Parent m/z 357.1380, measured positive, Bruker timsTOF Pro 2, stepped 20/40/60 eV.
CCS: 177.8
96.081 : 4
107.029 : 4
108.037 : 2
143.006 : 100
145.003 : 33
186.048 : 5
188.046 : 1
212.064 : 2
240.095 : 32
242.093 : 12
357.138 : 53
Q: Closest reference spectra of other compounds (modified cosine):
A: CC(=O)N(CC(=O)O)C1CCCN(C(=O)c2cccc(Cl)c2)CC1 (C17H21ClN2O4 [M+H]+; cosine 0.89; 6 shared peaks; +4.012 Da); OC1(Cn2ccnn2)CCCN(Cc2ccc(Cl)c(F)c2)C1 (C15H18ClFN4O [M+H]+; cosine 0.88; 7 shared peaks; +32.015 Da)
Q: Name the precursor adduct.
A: [M+H]+
Q: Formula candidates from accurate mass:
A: C17H22ClFN2O3 (+1.2 ppm), C16H25N2O3PS (-4.6 ppm), C14H21F4N2O2P (+8.6 ppm); 79 CHNOPSFCl formulas within 10 ppm
Q: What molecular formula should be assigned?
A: C17H22ClFN2O3
Q: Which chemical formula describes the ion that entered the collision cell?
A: C17H23ClFN2O3+
Q: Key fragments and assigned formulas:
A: 240.095 C13H16ClFN+, 186.048 C9H10ClFN+, 143.006 C7H5ClF+, 107.029 C7H4F+, 96.081 C6H10N+
Q: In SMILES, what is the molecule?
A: CC(=O)N(CC(=O)O)C1CCCN(Cc2ccc(F)cc2Cl)CC1
Q: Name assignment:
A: 2-(N-{1-[(2-chloro-4-fluorophenyl)methyl]azepan-4-yl}acetamido)acetic acid
